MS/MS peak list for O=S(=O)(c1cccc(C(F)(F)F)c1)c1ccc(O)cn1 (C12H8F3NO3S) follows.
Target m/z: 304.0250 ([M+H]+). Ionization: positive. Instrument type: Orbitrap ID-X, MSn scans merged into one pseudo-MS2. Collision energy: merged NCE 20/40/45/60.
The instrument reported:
# MZ, Height, ion
44.0130, 54, 
53.0021, 96, 
54.0337, 34, 
66.0337, 31, C4H4N+
76.0180, 129, C5H2N+
83.0363, 116, 
94.0286, 151, C5H4NO+
111.0312, 104, 
112.0391, 999, 
164.9977, 28, C6H4F3S+
192.9927, 53, C7H4F3OS+
304.0249, 594, C12H9F3NO3S+
